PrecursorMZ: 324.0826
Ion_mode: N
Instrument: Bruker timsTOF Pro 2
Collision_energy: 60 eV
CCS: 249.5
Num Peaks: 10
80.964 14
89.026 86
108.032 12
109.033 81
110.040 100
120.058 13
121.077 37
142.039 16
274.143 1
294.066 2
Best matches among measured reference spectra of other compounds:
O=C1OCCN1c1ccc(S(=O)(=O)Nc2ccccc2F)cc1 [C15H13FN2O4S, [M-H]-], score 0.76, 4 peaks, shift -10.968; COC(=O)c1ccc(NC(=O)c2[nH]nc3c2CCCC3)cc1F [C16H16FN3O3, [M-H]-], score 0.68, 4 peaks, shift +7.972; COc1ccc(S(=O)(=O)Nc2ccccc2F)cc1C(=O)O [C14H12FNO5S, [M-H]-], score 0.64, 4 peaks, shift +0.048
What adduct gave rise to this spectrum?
[M-H]-
Give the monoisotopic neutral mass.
325.0896
Which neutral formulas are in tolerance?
C14H16FN3O3S (+0.7 ppm), C8H19Cl2F2N5O2 (+4.6 ppm), C10H15F3N5O2P (-5.1 ppm); 64 CHNOPSFCl formulas within 10 ppm
Formula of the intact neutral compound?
C14H16FN3O3S
Annotated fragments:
121.077 C7H9N2-
Structure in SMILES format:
O=S(=O)(Nc1c(F)cccc1CO)c1cn2c(n1)CCCC2
